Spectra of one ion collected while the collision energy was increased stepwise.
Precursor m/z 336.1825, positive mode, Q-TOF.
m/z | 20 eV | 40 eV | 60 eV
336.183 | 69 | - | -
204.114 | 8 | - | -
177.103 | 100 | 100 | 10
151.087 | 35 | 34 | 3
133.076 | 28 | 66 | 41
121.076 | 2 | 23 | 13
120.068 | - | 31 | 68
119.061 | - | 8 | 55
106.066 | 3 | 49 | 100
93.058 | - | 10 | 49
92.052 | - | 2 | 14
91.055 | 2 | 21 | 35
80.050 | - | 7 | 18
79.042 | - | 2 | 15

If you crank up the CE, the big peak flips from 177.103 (C10H13N2O+) to 106.066 (C7H8N+).
{"adduct": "[M+H]+", "fragments": "177.103 C10H13N2O+; 151.087 C8H11N2O+; 133.076 C8H9N2+; 121.076 C7H9N2+; 120.068 C7H8N2+; 119.061 C7H7N2+; 106.066 C7H8N+; 93.058 C6H7N+", "formula": "C19H21N5O", "smiles": "c1ccc(Cn2ncnc2C2COCCN2Cc2ccncc2)cc1"}
